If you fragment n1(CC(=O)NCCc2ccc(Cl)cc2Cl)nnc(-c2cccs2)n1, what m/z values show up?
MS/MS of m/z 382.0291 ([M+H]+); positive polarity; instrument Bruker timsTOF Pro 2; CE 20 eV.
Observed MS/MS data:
'382.029','100'
'172.992','35'
'230.013','28'
'339.012','19'
'354.023','16'
'202.019','13'
'297.002','8'
'110.006','7'
Ion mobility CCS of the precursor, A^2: 181.1
